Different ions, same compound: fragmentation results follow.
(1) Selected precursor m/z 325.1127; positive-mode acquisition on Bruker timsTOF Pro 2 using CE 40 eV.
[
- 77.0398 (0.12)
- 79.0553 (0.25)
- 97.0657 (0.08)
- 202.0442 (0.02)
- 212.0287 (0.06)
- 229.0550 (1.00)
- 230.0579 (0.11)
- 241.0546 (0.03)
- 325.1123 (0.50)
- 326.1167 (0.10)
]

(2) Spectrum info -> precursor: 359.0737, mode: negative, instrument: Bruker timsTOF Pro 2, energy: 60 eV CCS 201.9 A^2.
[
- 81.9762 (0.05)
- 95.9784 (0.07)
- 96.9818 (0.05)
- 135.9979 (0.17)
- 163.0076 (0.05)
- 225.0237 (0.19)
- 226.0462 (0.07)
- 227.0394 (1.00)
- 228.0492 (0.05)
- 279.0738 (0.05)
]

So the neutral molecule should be 324.1054 from 325.1127 as [M+H]+; 324.1043 from 359.0737 as [M+Cl]-.
FORMULA: C17H16N4OS
FRAGMENTS: from the [M+Cl]- precursor, 227.0394 C11H7N4S-, 225.0237 C11H5N4S-, 135.9979 C5H2N3S-
NAME: rac-N-[(1R,2R,4S)-7-oxabicyclo[2.2.1]heptan-2-yl]-3-phenyl-[1,2]thiazolo[4,5-d]pyrimidin-7-amine
SMILES: c1ccc(-c2nsc3c(NC4CC5CCC4O5)ncnc23)cc1
